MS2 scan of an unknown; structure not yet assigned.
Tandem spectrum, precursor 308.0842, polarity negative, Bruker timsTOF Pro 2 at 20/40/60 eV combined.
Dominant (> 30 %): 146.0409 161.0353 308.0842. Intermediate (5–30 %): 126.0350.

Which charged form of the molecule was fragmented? [M-H]-
Deduce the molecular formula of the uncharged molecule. C17H12FN3O2
Which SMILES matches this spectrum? NC(=O)c1cccc(NC(=O)c2cc(F)cc3cccnc23)c1
